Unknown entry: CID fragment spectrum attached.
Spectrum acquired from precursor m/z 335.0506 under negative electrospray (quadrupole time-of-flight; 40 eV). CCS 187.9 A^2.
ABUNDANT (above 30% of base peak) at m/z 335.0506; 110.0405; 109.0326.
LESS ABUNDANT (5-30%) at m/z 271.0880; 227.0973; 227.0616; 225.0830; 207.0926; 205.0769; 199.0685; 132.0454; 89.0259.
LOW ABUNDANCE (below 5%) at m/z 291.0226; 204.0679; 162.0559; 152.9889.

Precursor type [M-H]-; M(neutral) = 335.0506 + 1.0073 = 336.0579 Da.
Formula: C15H13FN2O4S, -0.4 ppm, RDBE 10 (one of 117 candidates at 10 ppm).
Peak-by-peak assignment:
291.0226 C13H8FN2O3S-, loss of C2H4O
162.0559 C9H8NO2-, loss of C6H4FNO2S
152.9889 C6H3NO2S-, loss of C9H9FNO2
132.0454 C8H6NO-, loss of C7H6FNO3S
110.0405 C6H5FN-, loss of C9H7NO4S
Formula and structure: C15H13FN2O4S; O=C1OCCN1c1ccc(S(=O)(=O)Nc2ccccc2F)cc1
